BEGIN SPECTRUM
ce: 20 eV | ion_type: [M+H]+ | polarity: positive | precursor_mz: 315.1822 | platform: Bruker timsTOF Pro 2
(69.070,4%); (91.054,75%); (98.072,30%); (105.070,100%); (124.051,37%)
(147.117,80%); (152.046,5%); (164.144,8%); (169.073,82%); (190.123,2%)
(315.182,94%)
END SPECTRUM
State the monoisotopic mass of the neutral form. 314.1743
Formula, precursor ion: C17H23N4O2+
Formula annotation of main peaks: 169.073 C6H9N4O2+; 164.144 C11H18N+; 152.046 C6H6N3O2+; 147.117 C11H15+; 124.051 C5H6N3O+; 105.070 C8H9+; 98.072 C4H8N3+; 69.070 C5H9+
Fragment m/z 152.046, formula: C6H6N3O2+
The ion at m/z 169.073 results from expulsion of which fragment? C11H14
Formula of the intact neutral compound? C17H22N4O2
Q: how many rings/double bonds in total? 9
Anyone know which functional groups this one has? amide, benzene ring, pyrazole
SMILES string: c1ccccc1C(C)(C)C(C)NC(=O)C(=O)Nc1ccn(C)n1
